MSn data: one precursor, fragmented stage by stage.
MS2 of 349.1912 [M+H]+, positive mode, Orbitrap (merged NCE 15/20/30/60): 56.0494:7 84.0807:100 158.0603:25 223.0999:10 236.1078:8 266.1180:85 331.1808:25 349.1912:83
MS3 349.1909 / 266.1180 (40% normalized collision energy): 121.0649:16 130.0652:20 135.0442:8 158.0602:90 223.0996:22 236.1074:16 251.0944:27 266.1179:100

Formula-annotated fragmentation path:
C22H25N2O2+, minus C5H9N gives C17H16NO2+
Neutral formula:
C22H24N2O2
Deduced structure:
COc1ccc(-c2cc(C(O)C3CCCCN3)c3ccccc3n2)cc1
